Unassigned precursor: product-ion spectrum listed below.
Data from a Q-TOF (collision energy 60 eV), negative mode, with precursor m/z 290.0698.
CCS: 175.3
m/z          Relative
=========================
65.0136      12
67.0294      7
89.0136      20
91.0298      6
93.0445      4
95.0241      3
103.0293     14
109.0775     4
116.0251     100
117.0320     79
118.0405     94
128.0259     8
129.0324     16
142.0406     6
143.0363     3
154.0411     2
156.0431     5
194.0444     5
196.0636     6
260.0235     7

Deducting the [M-H]- adduct from the precursor gives 290.0698 + 1.0073 = 291.0771 Da.
Accurate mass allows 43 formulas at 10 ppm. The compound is C12H13N5O2S (-6.6 ppm, 9 rings plus double bonds).
The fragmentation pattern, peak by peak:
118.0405 C6H4N3-, loss of C6H8N2O2S
116.0251 C6H2N3-, loss of C6H10N2O2S
103.0293 C6H3N2-, loss of C6H9N3O2S
89.0136 C5HN2-, loss of C7H11N3O2S
65.0136 C3HN2-, loss of C9H11N3O2S
Candidate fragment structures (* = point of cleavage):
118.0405 *Nc1ccnc(C#N)c1
116.0251 *Nc1ccnc(C#N)c1
103.0293 *c1ccnc(C#N)c1
89.0136 *Nc1ccnc(*)c1
Hence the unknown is c1nn(C(C)C)cc1S(=O)(=O)Nc1ccnc(C#N)c1, corresponding to C12H13N5O2S.
